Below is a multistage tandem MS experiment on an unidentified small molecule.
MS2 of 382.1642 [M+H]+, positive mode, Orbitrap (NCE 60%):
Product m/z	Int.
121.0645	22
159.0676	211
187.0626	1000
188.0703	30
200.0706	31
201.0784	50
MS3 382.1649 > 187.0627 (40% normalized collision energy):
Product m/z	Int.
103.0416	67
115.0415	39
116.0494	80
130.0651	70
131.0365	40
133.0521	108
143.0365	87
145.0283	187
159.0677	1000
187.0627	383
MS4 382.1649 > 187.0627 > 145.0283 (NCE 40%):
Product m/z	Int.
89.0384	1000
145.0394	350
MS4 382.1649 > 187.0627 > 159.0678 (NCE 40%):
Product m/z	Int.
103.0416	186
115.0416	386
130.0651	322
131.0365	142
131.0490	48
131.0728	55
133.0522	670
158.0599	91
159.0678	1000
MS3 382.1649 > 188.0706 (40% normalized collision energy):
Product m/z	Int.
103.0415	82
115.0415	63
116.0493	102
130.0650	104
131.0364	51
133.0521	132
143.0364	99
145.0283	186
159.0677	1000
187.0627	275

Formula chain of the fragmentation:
C22H24NO5+ -(C11H15O3)-> C11H9NO2+ -(C2H4N)-> C9H5O2+
C22H24NO5+ -(C11H15O3)-> C11H9NO2+ -(CO)-> C10H9NO+
C22H24NO5+ -(C11H14O3)-> C11H10NO2+
1. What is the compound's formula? C22H23NO5
2. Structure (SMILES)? CCOCCn1ccc2c(OCC(=O)c3ccc(OC)cc3)cccc2c1=O
